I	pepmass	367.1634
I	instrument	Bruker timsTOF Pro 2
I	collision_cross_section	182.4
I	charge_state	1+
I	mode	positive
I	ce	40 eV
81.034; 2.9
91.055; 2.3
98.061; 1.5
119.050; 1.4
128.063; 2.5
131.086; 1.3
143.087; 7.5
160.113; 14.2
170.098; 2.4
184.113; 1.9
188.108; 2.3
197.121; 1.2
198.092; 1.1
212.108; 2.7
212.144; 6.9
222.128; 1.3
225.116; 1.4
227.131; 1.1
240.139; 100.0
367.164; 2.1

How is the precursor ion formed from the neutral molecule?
[M+H]+
What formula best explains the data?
C19H21F3N2O2
Name:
3,3,3-trifluoro-1-{2-[4-phenyl-5-(propan-2-yl)-1,3-oxazol-2-yl]pyrrolidin-1-yl}propan-1-one
Which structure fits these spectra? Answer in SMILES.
CC(C)c1oc(C2CCCN2C(=O)CC(F)(F)F)nc1-c1ccccc1
